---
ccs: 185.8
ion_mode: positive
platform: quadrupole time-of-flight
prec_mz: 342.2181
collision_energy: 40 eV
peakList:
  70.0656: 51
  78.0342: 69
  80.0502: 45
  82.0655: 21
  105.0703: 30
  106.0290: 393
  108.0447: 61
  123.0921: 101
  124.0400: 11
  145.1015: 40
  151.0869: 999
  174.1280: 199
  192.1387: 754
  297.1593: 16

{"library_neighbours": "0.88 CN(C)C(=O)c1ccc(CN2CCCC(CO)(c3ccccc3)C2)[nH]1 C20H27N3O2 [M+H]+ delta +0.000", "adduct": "[M+H]+", "neutral_mass": "341.2103", "formula": "C20H27N3O2", "smiles": "CN(C)C(=O)c1ccc(CN2CCC(c3ccccc3)C(CO)C2)[nH]1"}
